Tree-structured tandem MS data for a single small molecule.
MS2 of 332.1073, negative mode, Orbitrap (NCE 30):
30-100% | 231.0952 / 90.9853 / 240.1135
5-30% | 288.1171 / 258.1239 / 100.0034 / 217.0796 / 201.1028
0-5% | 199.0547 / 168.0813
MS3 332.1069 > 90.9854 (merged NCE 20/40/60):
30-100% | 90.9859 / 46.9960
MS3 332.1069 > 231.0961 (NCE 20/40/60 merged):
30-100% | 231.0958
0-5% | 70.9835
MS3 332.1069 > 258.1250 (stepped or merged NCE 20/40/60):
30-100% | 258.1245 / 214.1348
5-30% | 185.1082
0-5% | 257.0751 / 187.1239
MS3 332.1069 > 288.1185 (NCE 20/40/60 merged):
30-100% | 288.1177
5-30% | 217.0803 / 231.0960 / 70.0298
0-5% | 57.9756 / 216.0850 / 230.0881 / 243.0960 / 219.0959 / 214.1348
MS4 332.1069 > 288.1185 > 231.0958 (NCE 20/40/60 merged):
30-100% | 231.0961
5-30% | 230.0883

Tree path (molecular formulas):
C16H18N3O3S- -(C3H3NO3)-> C13H15N2S-
C16H18N3O3S- -(CO2)-> C15H18N3OS- -(C2H3NO)-> C13H15N2S-
What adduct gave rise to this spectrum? [M-H]-. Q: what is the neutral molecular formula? C16H19N3O3S. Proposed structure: CCC1CCc2nc(SCC(=O)NCC(=O)O)c(C#N)cc2C1.
